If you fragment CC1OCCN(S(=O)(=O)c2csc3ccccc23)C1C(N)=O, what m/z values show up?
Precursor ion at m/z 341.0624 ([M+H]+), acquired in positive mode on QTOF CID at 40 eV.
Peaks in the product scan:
- S (over 30%): 149.006, 133.011, 98.061
- M (5 to 30%): 196.974, 100.076, 89.039
- W (up to 5%): 121.011
CCS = 168.7
